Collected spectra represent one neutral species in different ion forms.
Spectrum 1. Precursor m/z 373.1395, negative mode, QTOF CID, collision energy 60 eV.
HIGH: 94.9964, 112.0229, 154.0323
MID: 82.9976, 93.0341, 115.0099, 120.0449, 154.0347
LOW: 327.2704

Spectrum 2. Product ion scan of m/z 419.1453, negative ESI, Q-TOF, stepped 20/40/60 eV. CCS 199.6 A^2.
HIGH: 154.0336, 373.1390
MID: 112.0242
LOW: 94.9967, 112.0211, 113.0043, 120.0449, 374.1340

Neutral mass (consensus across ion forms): 374.1468 from 373.1395 as [M-H]-, 374.1471 from 419.1453 as [M+HCOO]-
{"formula": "C20H23FN2O2S", "fragments": "from the [M+HCOO]- precursor, 373.1390 C20H22FN2O2S-; 154.0336 C7H8NOS-", "smiles": "CC(=O)NCc1ccc(C(=O)NCC2(c3ccc(F)cc3)CCCC2)s1"}
